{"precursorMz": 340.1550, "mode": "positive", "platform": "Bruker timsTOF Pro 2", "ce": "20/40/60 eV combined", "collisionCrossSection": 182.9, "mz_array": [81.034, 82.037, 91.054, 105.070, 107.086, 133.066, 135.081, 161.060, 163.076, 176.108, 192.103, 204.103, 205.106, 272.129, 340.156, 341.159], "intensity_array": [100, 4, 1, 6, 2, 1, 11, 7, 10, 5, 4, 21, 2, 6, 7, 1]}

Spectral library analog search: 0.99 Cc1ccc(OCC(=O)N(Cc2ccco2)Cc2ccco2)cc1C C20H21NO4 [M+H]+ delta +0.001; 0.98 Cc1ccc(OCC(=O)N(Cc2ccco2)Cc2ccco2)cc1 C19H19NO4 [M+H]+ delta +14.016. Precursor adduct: [M+H]+. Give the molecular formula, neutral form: C20H21NO4. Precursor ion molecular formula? C20H22NO4+. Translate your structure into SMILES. o1cccc1CN(Cc1ccco1)C(=O)COc1cccc(C)c1C.
